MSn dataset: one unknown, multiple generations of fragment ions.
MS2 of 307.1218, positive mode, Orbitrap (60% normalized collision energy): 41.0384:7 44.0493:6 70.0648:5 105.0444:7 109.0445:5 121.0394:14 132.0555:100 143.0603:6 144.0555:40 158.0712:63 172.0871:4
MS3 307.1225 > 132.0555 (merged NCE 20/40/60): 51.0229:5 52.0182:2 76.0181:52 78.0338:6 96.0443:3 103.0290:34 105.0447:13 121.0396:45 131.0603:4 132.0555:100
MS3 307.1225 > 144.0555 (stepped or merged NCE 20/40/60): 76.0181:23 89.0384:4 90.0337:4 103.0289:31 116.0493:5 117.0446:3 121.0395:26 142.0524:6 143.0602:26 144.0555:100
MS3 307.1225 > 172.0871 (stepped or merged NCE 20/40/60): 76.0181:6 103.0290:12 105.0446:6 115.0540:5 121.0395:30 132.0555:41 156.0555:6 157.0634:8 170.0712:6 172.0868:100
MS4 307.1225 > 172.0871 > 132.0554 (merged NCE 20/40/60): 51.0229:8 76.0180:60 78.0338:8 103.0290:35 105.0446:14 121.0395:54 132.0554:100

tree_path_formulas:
C14H19N4O2S+ -(C7H13NO2S)-> C7H6N3+
C14H19N4O2S+ -(C6H13NO2S)-> C8H6N3+
C14H19N4O2S+ -(C4H9NO2S)-> C10H10N3+ -(C3H4)-> C7H6N3+
Q: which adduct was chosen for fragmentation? [M+H]+
So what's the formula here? C14H18N4O2S
Assigned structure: c1(C#N)cccc(N2CC(CN(C)S(=O)(=O)C3CC3)C2)n1
